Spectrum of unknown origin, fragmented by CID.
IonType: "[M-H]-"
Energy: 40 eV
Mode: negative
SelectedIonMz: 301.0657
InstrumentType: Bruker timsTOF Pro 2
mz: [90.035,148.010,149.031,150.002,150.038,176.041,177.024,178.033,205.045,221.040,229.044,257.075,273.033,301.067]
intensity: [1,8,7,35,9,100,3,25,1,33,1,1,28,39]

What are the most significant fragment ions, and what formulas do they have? 273.033 C13H9N2O3S-, 221.040 C10H9N2O2S-, 176.041 C9H8N2S-
What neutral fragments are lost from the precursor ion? C2H4 (ethylene) to 273.033
Formula: C15H14N2O3S
Structure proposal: O=c1[nH]c2sc3c(c2c(=O)n1Cc1ccco1)CCCC3
